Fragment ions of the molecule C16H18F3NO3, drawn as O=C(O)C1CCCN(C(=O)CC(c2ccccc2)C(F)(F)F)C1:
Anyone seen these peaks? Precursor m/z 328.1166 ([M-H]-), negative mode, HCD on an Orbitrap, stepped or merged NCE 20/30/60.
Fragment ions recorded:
328.117: 8 <C16H17F3NO3->; 308.110: 25 <C16H16F2NO3->; 224.107: 5 <C15H14NO->; 175.043: 5; 155.037: 17; 128.071: 100 <C6H10NO2->
